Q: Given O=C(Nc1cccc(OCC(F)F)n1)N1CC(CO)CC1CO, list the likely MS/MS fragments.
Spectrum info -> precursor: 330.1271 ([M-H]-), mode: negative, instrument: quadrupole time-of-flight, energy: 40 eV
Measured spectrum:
# large, over 30%
133.040 [C7H5N2O-]
# medium, 5 to 30%
80.050 [C5H6N-]; 92.014 [C5H2NO-]; 105.046 [C6H5N2-]; 146.071 [C8H8N3-]; 162.102 [C9H12N3-]; 190.116; 193.117
CCS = 183.9
